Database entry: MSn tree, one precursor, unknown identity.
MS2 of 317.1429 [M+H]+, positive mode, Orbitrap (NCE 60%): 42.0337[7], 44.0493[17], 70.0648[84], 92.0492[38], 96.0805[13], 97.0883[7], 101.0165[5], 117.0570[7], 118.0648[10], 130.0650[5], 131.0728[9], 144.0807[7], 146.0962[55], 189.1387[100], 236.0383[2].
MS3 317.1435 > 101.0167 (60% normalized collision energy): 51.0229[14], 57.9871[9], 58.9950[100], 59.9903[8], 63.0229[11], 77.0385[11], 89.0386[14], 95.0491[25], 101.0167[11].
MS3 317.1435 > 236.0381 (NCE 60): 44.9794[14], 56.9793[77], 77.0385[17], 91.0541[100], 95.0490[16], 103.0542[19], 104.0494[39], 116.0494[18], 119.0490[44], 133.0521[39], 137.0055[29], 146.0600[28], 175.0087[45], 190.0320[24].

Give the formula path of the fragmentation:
C16H21N4OS+ -(C13H16N2O)-> C3H5N2S+
Question: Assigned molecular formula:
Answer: C16H20N4OS
Question: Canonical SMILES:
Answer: O=C(CN1CCC(Cc2cccnc2)CC1)Nc1nccs1
